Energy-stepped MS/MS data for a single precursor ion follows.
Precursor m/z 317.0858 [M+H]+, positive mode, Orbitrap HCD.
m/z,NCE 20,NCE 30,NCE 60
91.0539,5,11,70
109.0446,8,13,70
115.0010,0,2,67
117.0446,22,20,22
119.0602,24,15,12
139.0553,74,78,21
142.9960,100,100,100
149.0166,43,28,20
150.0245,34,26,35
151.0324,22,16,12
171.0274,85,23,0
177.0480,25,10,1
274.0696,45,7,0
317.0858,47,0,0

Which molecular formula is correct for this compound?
C15H13FN4OS
In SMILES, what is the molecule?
Fc1ccccc1OCCSc1nnnn1-c1ccccc1
